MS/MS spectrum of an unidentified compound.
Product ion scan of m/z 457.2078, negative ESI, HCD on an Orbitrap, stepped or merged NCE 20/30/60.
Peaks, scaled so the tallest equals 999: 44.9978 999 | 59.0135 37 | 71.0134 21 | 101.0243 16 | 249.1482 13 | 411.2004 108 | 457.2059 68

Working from [M+HCOO]-: M = 457.2078 - 44.9982 = 412.2096 Da.
Note: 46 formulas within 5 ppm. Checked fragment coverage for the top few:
C15H25FN10O3 +0.2 ppm, 100%
C19H34F2O5S +0.2 ppm, 100%
C21H32O8 -0.3 ppm, 99%
C18H24N10O2 +3.0 ppm, 100%
Fragment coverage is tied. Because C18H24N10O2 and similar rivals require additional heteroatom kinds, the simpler C21H32O8 is chosen (-0.3 ppm; RDBE 6).
Which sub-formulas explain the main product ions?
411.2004 C21H31O8-, loss of formic acid from the adduct (CH2O2)
59.0135 C2H3O2-, loss of C20H30O8; acetate or sugar cross-ring ion
44.9978 CHO2-, loss of C21H32O8
Natural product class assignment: Terpenoids > Sesquiterpenoids
Identity: sonchuside A, C21H32O8, structure CC1=CCC(OC2OC(CO)C(O)C(O)C2O)C(C)=CC2OC(=O)C(C)C2CC1.
Can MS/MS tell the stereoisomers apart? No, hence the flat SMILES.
